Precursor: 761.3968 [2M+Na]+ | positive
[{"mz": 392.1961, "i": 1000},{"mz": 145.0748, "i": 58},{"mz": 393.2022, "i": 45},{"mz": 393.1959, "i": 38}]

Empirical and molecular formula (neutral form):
C21H27N3O3
Structure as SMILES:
Cc1cccnc1CNC(=O)C(CC(C)C)N1C(=O)C2CC=CCC2C1=O
Which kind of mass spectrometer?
Bruker timsTOF Pro 2
Which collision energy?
60 eV
CCS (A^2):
271.8
